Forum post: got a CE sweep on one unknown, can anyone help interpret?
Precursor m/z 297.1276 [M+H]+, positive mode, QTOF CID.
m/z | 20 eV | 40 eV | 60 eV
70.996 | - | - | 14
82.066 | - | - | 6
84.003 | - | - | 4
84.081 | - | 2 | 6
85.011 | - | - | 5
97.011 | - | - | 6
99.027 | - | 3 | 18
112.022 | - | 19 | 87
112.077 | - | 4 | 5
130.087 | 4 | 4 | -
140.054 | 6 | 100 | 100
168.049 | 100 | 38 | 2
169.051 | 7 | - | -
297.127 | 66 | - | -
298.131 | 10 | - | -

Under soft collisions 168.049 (C8H10NOS+) leads; under hard collisions 140.054 (C7H10NS+) leads.
fragments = 168.049 C8H10NOS+; 140.054 C7H10NS+; 112.022 C5H6NS+
formula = C14H20N2O3S
smiles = Cc1nc(CCCC(=O)N2CCC(C(=O)O)CC2)cs1
